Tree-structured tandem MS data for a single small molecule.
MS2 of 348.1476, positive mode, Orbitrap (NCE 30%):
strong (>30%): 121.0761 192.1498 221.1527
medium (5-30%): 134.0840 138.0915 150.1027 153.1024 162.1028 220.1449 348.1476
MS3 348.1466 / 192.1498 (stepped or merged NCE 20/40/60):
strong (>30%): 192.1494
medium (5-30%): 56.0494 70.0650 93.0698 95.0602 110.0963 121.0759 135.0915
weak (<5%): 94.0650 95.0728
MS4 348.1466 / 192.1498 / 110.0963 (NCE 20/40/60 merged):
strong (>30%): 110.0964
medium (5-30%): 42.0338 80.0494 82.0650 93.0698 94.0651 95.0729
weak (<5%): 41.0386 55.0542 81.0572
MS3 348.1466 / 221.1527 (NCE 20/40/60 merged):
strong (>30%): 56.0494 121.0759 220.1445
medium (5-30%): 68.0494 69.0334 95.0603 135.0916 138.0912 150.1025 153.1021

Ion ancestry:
C18H23ClN3O2+, minus C7H5ClO2 gives C11H18N3+, minus C4H6N2 gives C7H12N+
What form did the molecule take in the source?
[M+H]+
Based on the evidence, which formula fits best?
C18H22ClN3O2
Structure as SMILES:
Cc1cnn(CC2CN(C(=O)C(C)(C)Oc3ccc(Cl)cc3)C2)c1
